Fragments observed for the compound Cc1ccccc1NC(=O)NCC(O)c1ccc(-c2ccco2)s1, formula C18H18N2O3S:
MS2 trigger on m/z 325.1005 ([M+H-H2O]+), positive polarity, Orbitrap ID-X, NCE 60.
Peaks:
LESS ABUNDANT [5–30 %]: 91.0539 [C7H7+] / 97.0103 [C5H5S+] / 103.0539 / 108.0805 [C7H10N+] / 131.0489 / 131.0727 / 135.0261 [C8H7S+] / 137.0417 [C8H9S+] / 149.0292 / 158.0599 [C10H8NO+] / 162.0370 [C9H8NS+] / 163.0210 [C9H7OS+] / 163.0449 [C9H9NS+] / 165.0368 [C9H9OS+] / 174.0372 [C10H8NS+] / 175.0212 [C10H7OS+] / 192.0479 [C10H10NOS+]
ABUNDANT [> 30 %]: 130.0648 / 147.0261 [C9H7S+] / 159.0677 [C10H9NO+]
